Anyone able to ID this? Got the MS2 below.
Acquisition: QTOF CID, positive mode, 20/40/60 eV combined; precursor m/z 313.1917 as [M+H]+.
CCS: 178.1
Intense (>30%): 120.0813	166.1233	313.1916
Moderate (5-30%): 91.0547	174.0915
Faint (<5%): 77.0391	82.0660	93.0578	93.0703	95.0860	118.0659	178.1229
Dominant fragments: 174.0915 C11H12NO+; 166.1233 C10H16NO+; 120.0813 C8H10N+; 118.0659 C8H8N+; 91.0547 C7H7+
Interpret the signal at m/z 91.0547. C7H7+
Which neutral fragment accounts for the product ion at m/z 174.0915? C8H13NO
What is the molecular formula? C19H24N2O2
Give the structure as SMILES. C1(=O)C(N2CC3C4CCC(O4)C3C2)CCN1c1ccc(C)cc1
